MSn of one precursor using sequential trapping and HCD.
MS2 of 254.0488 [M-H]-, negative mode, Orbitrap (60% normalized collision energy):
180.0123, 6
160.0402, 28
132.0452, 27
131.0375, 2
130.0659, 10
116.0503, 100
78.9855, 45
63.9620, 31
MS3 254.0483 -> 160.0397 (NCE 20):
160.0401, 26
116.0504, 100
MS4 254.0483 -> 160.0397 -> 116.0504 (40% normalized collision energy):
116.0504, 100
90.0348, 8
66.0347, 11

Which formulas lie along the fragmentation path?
C11H12NO4S- -(C2H6O2S)-> C9H6NO2- -(CO2)-> C8H6N-
formula	C11H13NO4S
smiles	CC1Cc2cc(C(=O)O)ccc2N1S(C)(=O)=O
